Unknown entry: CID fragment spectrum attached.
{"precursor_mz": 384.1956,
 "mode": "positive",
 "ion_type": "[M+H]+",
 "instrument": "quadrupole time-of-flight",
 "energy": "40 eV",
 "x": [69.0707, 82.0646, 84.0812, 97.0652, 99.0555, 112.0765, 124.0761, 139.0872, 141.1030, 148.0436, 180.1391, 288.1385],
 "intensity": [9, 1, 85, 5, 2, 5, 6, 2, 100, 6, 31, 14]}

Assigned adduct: [M+H]+. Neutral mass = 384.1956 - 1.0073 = 383.1883 Da.
The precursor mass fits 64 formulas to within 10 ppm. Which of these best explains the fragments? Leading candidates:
C17H27FN5O2P -0.8 ppm, 100%
C18H29N3O4S +1.2 ppm, 100%
C18H27ClFN5O -1.3 ppm, 100%
C15H30FN3O5S -1.8 ppm, 100%
C19H22FN7O +3.5 ppm, 100%
Fragment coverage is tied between C18H29N3O4S and C19H22FN7O; the assignment is C18H29N3O4S (+1.2 ppm, RDBE 6).
Assigned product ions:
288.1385 C12H22N3O3S+, loss of C6H8O
180.1391 C11H18NO+, loss of C7H12N2O3S
148.0436 C5H10NO2S+, loss of C13H20N2O2
141.1030 C7H13N2O+, loss of C11H17NO3S
124.0761 C7H10NO+, loss of C11H20N2O3S
112.0765 C6H10NO+, loss of C12H20N2O3S
97.0652 C6H9O+, loss of C12H21N3O3S
84.0812 C5H10N+, loss of C13H20N2O4S; tetrahydropyridinium (piperidine type)
69.0707 C5H9+, loss of C13H21N3O4S
Fragment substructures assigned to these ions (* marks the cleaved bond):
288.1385 *N1CCCC(S(=O)(=O)NCc2cc(C(C)C)no2)C1
180.1391 *C1CCCN(C(=O)C2CCCC2)C1
148.0436 *N1CCCC(S(*)(=O)=O)C1
141.1030 *NCc1cc(C(C)C)no1
All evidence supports C18H29N3O4S with the connectivity CC(C)c1cc(CNS(=O)(=O)C2CCCN(C(=O)C3CCCC3)C2)on1.
Stereochemistry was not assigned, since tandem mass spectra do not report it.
